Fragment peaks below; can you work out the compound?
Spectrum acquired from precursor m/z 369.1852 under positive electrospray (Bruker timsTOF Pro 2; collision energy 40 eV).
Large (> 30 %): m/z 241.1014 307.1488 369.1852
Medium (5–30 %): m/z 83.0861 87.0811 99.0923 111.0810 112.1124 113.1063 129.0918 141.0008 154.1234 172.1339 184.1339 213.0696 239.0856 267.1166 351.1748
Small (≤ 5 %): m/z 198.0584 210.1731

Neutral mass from [M+H]+: 369.1852 - 1.0073 = 368.1779 Da.
Mass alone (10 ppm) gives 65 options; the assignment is C18H28N2O4S, error +2.6 ppm, RDBE 6.
Interpretation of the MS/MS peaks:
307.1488 C16H23N2O2S+, loss of C2H6O2
241.1014 C11H17N2O2S+, loss of C7H12O2
129.0918 C7H13O2+, loss of C11H16N2O2S
113.1063 C6H13N2+, loss of C12H16O4S
111.0810 C7H11O+, loss of C11H18N2O3S
87.0811 C5H11O+, loss of C13H18N2O3S
83.0861 C6H11+, loss of C12H18N2O4S
Annotated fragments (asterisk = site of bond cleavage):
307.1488 *C(C)(C)CCN1CCCN(S(=O)(=O)c2ccccc2)CC1
241.1014 *N1CCCN(S(=O)(=O)c2ccccc2)CC1
129.0918 *CCC(C)(C)CC(=O)O
113.1063 *CN1CCCN(*)CC1
Match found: C18H28N2O4S / CC(C)(CCN1CCCN(S(=O)(=O)c2ccccc2)CC1)CC(=O)O
